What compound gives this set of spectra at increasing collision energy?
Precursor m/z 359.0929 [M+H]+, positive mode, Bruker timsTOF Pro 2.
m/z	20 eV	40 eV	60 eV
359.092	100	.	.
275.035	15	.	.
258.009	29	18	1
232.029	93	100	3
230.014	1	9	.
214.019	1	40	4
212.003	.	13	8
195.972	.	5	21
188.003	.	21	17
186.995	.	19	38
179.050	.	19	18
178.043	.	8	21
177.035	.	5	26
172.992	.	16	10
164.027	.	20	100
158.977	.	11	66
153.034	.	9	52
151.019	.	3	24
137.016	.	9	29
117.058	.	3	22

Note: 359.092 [C16H21Cl2N2O3+] is the top peak at low CE, replaced by 164.027 [C9H7ClN+] once the energy is high.
1. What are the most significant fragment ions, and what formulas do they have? 275.035 C11H13Cl2N2O2+; 258.009 C11H10Cl2NO2+; 232.029 C10H12Cl2NO+; 214.019 C10H10Cl2N+; 212.003 C10H8Cl2N+; 195.972 C9H4Cl2N+; 188.003 C8H8Cl2N+; 178.043 C10H9ClN+
2. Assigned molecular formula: C16H20Cl2N2O3
3. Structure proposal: O=C(NC1CCOCC1)N1CCOC(c2ccc(Cl)c(Cl)c2)C1
